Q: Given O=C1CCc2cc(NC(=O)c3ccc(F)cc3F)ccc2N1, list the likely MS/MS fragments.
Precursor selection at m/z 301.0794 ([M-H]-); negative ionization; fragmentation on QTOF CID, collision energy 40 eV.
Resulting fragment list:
# strong
93.0146 [C6H2F-]	113.0215 [C6H3F2-]	187.0518 [C10H7N2O2-]
# medium
73.0086 [C6H-]	159.0564 [C9H7N2O-]	169.0409 [C10H5N2O-]	185.0362
# weak
157.0402 [C9H5N2O-]
Ion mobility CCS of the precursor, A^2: 171.0
